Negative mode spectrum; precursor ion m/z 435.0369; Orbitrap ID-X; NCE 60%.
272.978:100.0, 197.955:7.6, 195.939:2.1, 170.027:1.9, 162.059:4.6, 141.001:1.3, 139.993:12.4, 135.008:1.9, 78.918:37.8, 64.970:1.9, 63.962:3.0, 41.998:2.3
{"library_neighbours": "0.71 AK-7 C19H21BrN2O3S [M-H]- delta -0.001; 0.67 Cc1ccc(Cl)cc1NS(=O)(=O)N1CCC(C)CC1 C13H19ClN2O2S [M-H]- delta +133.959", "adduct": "[M-H]-", "formula": "C19H21BrN2O3S", "smiles": "CN(C1CCCC1)S(=O)(=O)c1ccc(C(=O)Nc2cccc(Br)c2)cc1"}
